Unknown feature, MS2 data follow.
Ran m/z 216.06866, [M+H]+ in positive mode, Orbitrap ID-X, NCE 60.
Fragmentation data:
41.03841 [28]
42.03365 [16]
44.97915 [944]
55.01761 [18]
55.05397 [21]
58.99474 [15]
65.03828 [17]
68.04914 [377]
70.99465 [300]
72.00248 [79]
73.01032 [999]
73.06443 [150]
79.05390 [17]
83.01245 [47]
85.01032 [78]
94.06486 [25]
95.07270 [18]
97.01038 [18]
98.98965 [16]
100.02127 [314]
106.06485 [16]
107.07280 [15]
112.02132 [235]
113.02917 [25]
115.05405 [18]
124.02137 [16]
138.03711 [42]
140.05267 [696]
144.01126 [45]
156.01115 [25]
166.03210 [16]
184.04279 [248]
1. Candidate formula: C9H13NO3S
2. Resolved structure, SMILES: COC(C)(C)c1nc(C)c(C(=O)O)s1
